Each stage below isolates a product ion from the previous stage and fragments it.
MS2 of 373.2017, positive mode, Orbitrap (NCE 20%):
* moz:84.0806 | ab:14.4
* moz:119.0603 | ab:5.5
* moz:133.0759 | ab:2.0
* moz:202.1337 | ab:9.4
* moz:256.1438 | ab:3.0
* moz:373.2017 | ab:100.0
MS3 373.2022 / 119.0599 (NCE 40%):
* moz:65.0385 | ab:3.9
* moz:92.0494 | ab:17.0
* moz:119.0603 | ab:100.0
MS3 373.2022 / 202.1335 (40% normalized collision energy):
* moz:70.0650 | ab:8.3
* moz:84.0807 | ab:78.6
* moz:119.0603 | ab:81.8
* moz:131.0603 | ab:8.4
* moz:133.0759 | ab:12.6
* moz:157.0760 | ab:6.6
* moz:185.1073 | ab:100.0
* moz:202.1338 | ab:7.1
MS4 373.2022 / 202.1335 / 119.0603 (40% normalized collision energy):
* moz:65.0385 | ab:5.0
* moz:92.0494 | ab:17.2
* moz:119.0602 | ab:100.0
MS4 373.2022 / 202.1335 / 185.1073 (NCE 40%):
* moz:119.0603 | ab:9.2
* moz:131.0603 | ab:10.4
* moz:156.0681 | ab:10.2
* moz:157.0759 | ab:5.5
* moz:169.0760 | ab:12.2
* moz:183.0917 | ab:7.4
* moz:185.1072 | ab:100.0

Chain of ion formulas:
C23H25N4O+, minus C16H18N2O gives C7H7N2+
C23H25N4O+, minus C11H9NO gives C12H16N3+, minus C5H9N gives C7H7N2+
C23H25N4O+, minus C11H9NO gives C12H16N3+, minus H3N gives C12H13N2+
ADDUCT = [M+H]+
FORMULA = C23H24N4O
SMILES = O=C(CCn1ccc2ccccc21)N1CCCCC1c1nc2ccccc2[nH]1
